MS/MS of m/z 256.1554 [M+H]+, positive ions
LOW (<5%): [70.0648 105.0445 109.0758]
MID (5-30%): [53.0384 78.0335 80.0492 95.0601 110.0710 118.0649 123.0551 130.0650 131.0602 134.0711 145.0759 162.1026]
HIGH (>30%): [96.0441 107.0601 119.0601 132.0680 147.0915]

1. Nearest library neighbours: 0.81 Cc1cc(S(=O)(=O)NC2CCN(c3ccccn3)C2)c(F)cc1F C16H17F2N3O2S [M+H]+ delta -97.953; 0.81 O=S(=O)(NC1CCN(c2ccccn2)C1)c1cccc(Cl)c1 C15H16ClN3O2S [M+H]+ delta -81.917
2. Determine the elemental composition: C14H17N5
3. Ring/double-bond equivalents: 9
4. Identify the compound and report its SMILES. Cc1cc(NC2CCN(c3ccccn3)C2)ncn1
5. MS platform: Orbitrap ID-X
6. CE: NCE 60%
